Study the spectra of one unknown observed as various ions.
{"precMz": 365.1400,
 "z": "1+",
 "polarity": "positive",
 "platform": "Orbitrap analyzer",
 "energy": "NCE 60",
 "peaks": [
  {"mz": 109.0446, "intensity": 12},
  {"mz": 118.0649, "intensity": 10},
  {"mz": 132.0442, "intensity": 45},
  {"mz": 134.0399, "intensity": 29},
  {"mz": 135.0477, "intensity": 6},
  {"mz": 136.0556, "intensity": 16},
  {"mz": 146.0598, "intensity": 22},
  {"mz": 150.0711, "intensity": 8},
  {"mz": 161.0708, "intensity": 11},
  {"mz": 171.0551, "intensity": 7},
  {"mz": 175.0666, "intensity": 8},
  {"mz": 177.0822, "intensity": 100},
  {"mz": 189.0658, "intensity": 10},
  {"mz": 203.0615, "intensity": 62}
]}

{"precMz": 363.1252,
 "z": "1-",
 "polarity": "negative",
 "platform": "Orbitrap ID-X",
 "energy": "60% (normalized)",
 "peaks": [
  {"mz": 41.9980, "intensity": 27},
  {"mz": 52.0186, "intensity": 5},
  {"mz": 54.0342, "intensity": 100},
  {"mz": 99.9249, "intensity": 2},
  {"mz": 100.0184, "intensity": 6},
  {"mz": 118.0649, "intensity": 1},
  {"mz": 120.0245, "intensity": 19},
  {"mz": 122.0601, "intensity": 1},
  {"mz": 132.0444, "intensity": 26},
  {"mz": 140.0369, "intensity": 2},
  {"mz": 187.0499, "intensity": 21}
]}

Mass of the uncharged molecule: 364.1327 from 365.1400 as [M+H]+, 364.1325 from 363.1252 as [M-H]-.
Q: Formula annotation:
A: C20H17FN4O2
Q: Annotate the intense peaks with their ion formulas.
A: from the [M-H]- precursor, 187.0499 C10H7N2O2-, 132.0444 C8H6NO-, 100.0184 C7H2N-, 54.0342 C3H4N-, 41.9980 CNO-
Q: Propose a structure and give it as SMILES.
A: Cn1nc(-c2ccc(F)cc2)cc1C(=O)Nc1ccc2c(c1)C(=O)NCC2
